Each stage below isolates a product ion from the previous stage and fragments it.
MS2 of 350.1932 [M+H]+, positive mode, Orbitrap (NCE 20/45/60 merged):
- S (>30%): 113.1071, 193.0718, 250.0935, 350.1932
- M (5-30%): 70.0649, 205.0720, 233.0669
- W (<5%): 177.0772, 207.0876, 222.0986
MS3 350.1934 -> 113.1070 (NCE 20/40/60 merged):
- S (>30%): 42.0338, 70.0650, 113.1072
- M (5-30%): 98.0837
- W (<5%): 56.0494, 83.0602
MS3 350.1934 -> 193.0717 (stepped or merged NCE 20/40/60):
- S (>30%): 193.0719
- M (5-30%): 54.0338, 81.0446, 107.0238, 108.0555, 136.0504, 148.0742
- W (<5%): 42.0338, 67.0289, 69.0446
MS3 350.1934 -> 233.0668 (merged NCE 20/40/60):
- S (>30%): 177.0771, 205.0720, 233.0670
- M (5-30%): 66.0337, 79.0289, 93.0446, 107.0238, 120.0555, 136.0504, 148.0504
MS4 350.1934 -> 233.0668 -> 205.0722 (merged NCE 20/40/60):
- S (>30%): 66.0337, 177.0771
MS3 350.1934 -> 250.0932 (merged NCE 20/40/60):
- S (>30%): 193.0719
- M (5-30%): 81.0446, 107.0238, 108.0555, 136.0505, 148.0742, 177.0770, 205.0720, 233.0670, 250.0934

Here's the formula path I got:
C15H24N7O3+ -(C9H11N5O3)-> C6H13N2+
C15H24N7O3+ -(C7H15N3O)-> C8H9N4O2+
C15H24N7O3+ -(C5H15N3)-> C10H9N4O3+ -(CO)-> C9H9N4O2+
C15H24N7O3+ -(C5H12N2)-> C10H12N5O3+
1. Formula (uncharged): C15H23N7O3
2. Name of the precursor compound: 2-[1,3-dimethyl-8-[(4-methylpiperazin-1-yl)methyl]-2,6-dioxopurin-7-yl]acetamide
3. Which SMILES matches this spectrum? CN1CCN(Cc2nc3c(c(=O)n(C)c(=O)n3C)n2CC(N)=O)CC1
